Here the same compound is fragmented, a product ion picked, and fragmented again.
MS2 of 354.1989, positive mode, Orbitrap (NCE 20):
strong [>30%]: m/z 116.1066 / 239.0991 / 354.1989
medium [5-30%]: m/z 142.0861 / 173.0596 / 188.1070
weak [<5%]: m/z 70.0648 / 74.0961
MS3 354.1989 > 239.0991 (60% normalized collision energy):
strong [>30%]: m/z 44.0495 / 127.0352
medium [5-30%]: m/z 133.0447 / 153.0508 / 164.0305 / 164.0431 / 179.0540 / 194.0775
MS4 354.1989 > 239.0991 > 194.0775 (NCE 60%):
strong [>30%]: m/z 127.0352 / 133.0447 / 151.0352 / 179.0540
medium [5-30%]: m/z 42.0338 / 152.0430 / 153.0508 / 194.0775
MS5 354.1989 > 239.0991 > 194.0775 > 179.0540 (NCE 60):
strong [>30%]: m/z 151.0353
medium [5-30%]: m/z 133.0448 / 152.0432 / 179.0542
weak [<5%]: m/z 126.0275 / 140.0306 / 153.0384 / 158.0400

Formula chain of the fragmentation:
C18H26F2N3O2+ -(C6H13NO)-> C12H13F2N2O+ -(CH3NO)-> C11H10F2N+ -(CH3)-> C10H7F2N+
adduct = [M+H]+
formula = C18H25F2N3O2
smiles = COCC1CCN(C(=O)NC2CCN(C)C2c2ccc(F)c(F)c2)C1
